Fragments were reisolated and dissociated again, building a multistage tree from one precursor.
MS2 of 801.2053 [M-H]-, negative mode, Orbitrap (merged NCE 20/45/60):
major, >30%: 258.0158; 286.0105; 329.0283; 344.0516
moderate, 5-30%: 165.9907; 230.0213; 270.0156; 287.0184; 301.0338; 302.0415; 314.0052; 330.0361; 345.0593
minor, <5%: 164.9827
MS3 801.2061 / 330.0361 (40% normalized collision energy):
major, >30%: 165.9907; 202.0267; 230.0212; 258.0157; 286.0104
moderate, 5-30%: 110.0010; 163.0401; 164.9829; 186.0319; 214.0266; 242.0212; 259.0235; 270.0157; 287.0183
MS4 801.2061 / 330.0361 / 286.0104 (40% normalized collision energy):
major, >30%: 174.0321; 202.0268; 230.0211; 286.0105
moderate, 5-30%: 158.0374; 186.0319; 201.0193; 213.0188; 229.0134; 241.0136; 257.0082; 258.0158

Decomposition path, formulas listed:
C34H41O22-, minus C18H31O14 gives C16H10O8-, minus C2H4O gives C14H6O7-
{"formula": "C34H42O22", "smiles": "COc1cc(-c2oc3cc(O)c(OC)c(O)c3c(=O)c2OC2OC(COC3OC(CO)C(O)C(O)C3O)C(O)C(O)C2OC2OCC(O)(CO)C2O)ccc1O", "name": "3-O-[b-D-Apiofuranosyl-(1-2)-[b-D-glucopyranosyl-("}
